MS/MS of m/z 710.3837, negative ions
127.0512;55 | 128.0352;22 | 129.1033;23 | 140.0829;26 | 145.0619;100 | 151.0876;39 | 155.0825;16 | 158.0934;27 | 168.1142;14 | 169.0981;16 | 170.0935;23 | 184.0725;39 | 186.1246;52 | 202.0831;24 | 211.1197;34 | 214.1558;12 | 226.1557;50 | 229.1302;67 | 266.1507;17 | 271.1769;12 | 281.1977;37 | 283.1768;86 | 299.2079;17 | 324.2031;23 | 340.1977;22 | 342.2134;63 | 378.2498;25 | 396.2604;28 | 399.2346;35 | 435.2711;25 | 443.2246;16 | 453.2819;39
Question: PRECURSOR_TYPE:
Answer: [M-H]-
Question: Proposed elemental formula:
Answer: C31H53N9O10
Question: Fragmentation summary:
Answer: 229.1302 C9H17N4O3-; 226.1557 C11H20N3O2-; 186.1246 C8H16N3O2-; 145.0619 C5H9N2O3-; 127.0512 C5H7N2O2-
Question: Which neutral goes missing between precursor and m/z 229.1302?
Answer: C22H35N5O7
Question: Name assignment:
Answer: Gplgiagq
Question: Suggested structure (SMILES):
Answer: CCC(C)C(NC(=O)CNC(=O)C(CC(C)C)NC(=O)C1CCCN1C(=O)CN)C(=O)NC(C)C(=O)NCC(=O)NC(CCC(N)=O)C(=O)O
Question: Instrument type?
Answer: Orbitrap ID-X
Question: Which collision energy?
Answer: NCE 45%
